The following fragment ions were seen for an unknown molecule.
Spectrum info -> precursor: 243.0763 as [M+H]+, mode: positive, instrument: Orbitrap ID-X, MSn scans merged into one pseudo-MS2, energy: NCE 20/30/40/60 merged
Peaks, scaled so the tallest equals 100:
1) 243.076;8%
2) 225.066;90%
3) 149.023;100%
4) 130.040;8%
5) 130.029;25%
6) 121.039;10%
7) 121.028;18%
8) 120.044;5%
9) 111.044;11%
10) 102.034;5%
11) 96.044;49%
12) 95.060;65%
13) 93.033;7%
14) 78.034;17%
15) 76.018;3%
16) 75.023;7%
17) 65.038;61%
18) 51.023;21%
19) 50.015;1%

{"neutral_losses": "H2O (water) to 225.066", "formula": "C13H10N2O3", "smiles": "c1ccc(NC(=O)c2ccccc2C(=O)O)nc1", "name": "2-[(pyridin-2-yl)carbamoyl]benzoic acid"}
